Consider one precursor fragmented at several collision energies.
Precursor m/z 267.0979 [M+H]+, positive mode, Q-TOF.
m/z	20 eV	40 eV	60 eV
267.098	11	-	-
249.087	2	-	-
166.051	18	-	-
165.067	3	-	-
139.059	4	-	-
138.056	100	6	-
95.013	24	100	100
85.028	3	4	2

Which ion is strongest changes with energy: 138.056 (C7H8NO2+) at the low end, 95.013 (C5H3O2+) at the high end.
FORMULA: C12H14N2O5
SMILES: CC(NC(=O)c1ccco1)C(=O)NC1COC(=O)C1
